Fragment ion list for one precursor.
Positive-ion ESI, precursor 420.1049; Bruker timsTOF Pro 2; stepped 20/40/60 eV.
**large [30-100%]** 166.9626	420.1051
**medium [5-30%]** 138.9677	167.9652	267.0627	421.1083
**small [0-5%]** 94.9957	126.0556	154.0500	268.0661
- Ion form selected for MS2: [M+H]+
- Neutral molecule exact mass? 419.0973
- Assign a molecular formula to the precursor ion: C19H22N3O4S2+
- Which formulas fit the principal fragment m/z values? 267.0627 C12H15N2OS2+; 166.9626 C7H3OS2+; 154.0500 C7H8NO3+; 138.9677 C6H3S2+
- Molecular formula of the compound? C19H21N3O4S2
- Compute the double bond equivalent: 11
- Assigned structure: CN(C(=O)c1cc2sccc2s1)C1CCN(C(=O)CCN2C(=O)CCC2=O)C1
